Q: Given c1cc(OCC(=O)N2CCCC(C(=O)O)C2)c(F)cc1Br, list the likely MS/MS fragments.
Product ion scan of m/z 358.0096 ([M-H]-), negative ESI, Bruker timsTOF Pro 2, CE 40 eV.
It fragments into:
188.935  100, 169.960  3, 128.072  5, 78.918  25
